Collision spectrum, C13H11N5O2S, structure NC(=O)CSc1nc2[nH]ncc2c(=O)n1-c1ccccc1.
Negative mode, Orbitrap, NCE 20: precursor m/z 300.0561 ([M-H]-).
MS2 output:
DOMINANT (above 30% of base peak): 226.072, 300.055
INTERMEDIATE (5-30%): 181.018, 211.062, 227.057
MINOR (below 5%): 206.997, 257.049, 283.029
